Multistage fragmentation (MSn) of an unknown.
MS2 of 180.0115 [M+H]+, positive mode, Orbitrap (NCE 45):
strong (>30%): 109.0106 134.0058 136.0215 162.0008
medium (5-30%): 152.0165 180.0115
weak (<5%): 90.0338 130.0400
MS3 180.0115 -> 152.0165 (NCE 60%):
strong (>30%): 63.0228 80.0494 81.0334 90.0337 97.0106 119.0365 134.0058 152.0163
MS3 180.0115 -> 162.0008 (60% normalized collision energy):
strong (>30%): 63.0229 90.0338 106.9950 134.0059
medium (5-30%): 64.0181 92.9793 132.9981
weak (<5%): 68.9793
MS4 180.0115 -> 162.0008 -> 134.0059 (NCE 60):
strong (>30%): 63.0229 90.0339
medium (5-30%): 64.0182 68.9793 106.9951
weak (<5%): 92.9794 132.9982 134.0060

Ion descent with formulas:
C8H6NO2S+ -(CO)-> C7H6NOS+
C8H6NO2S+ -(H2O)-> C8H4NOS+ -(CO)-> C7H4NS+
Formula	C8H5NO2S
Name	Benzo[d]isothiazole-7-carboxylic acid
Smiles	O=C(O)c1cccc2cnsc12
